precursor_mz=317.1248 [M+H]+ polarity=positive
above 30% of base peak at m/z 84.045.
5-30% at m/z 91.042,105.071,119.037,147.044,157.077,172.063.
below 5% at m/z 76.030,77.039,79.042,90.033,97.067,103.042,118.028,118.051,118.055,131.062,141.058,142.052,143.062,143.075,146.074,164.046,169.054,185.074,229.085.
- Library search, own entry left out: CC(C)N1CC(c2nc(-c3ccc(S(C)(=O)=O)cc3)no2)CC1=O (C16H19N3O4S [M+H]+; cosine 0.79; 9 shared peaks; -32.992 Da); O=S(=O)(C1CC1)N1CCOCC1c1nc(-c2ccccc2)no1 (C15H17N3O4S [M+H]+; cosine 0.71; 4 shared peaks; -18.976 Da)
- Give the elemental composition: C15H16N4O4
- Assign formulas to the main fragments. 172.063 C10H8N2O+, 157.077 C10H9N2+, 91.042 C6H5N+, 84.045 C4H6NO+, 76.030 C6H4+
- Contained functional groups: lactam, nitro, benzene ring
- Proper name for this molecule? 4-[3-(4-nitrophenyl)-1,2,4-oxadiazol-5-yl]-1-(propan-2-yl)pyrrolidin-2-one
- Annotated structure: CC(C)N1CC(c2nc(-c3ccc([N+](=O)[O-])cc3)no2)CC1=O
- Which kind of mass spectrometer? Bruker timsTOF Pro 2
- Which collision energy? 60 eV
- CCS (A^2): 182.1
